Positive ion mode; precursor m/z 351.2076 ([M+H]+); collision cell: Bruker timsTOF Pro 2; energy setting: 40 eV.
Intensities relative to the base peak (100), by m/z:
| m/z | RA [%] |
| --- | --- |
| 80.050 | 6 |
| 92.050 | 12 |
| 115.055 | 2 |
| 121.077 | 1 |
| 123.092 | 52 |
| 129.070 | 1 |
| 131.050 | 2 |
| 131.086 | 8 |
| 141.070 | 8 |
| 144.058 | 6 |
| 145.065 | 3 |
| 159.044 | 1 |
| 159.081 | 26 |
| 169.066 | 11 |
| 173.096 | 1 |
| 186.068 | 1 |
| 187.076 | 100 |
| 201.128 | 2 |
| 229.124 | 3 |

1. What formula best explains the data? C22H26N2O2
2. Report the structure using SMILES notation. CC(C)c1ccc2c(c1)C1(CCO2)CC1C(=O)N(C)Cc1ccccn1
